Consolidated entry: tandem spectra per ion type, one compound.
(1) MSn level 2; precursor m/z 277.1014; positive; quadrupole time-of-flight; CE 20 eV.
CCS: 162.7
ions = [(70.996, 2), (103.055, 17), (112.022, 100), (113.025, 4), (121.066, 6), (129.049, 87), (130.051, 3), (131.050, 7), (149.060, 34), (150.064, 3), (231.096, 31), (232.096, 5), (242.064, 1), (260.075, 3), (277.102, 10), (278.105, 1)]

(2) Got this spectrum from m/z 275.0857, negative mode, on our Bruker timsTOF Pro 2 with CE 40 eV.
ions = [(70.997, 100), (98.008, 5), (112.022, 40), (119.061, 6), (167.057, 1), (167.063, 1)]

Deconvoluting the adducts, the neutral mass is 276.0941 from 277.1014 as [M+H]+; 276.0930 from 275.0857 as [M-H]-.
{"formula": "C14H16N2O2S", "fragments": "from the [M-H]- precursor, 112.022 C5H6NS-, 98.008 C4H4NS-", "smiles": "Cc1nc(CNC(C)(C(=O)O)c2ccccc2)cs1"}
